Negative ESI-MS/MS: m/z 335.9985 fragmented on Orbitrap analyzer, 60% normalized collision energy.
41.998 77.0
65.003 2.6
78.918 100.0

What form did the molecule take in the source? [M-H]-
Calculate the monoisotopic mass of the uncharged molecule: 337.0062
Neutral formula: C13H12BrN3O3
Fragment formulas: 41.998 CNO-
Precursor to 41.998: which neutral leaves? C12H11BrN2O2
Which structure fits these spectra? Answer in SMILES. n1cccc(C(=O)NCCNC(=O)c2ccc(Br)o2)c1
